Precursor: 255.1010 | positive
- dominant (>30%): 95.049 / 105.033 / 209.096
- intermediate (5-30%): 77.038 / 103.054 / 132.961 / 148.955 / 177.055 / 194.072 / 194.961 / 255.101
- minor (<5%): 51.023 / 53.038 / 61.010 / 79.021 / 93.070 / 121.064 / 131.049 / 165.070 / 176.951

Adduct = [M+H]+
Neutral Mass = 254.0943
Candidate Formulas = C8H18N2O5S (+0.3 ppm), C10H15N4O2P (+1.8 ppm), C16H14O3 (-2.2 ppm), C11H23ClS2 (+3.0 ppm), C8H16ClFN4O2 (-3.4 ppm); 12 CHNOPSFCl formulas within 5 ppm
Formula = C16H14O3
Class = Benzenoids > Benzene and substituted derivatives > Benzophenones
Smiles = CC(C(=O)O)c1cccc(C(=O)c2ccccc2)c1
Instrument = Orbitrap ID-X
Collision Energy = stepped or merged NCE 20/30/60
